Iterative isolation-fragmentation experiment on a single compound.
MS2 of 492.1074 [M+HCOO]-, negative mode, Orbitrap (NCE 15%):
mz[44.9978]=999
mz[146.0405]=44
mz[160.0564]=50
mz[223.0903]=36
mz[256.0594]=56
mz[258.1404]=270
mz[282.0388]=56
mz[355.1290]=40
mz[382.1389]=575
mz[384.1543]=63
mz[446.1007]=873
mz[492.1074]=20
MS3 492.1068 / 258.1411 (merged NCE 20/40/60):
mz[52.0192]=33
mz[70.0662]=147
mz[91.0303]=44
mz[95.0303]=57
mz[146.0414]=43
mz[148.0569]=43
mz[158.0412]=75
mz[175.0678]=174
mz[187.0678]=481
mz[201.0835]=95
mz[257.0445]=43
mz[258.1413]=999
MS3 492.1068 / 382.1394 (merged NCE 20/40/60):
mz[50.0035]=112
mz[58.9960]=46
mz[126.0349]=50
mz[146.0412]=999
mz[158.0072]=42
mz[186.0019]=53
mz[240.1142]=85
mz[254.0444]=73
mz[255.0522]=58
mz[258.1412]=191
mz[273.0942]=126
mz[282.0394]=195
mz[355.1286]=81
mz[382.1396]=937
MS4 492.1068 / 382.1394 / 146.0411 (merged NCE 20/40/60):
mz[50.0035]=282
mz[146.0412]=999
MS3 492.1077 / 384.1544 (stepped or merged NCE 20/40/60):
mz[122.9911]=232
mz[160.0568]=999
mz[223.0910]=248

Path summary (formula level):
C22H23FN3O5S2-, minus C7H6O5S2 gives C15H17FN3-
C22H23FN3O5S2-, minus CH2O4S gives C21H21FN3OS-
C22H23FN3O5S2-, minus CO4S gives C21H23FN3OS-
Formula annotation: C21H22FN3O3S2. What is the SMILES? CC1=C(c2ccc(F)cc2)S(=O)(=O)N=C1N1CCCN(C(=O)Cc2ccsc2)CC1. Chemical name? 1-{4-[5-(4-FLUOROPHENYL)-4-METHYL-1,1-DIOXIDO-3-ISOTHIAZOLYL]-1,4-DIAZEPAN-1-YL}-2-(3-THIENYL)ETHANONE.
